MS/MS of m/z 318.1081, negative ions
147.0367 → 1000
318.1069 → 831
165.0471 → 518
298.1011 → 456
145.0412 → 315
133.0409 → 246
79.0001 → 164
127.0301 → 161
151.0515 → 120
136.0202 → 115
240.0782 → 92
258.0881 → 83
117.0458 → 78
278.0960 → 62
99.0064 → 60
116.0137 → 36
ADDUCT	[M-H]-
FORMULA	C13H16F3N3O3
PRECURSOR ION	C13H15F3N3O3-
FRAGMENTS	298.1011 C13H14F2N3O3-; 165.0471 C8H6FN2O-; 145.0412 C8H5N2O-
SMILES	C(Oc1ncccc1CNC(=O)C1CC(O)CN1)C(F)(F)F
INSTRUMENT	Bruker timsTOF Pro 2
COLLISION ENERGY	stepped 20/40/60 eV
CCS	172.4
